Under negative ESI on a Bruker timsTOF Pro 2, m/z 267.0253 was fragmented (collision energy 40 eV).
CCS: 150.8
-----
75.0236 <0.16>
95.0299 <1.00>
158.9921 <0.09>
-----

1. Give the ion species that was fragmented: [M-H]-
2. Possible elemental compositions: C12H13O3PS (+1.0 ppm), C11H9FN2O3S (+2.9 ppm), C8H14Cl2N4S (+3.6 ppm), C9H13ClO7 (-9.0 ppm); 48 CHNOPSFCl formulas within 10 ppm
3. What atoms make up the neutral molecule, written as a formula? C11H9FN2O3S
4. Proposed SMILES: O=S(=O)(Nc1cccnc1O)c1ccccc1F
5. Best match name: 2-fluoro-N-(2-hydroxypyridin-3-yl)benzene-1-sulfonamide
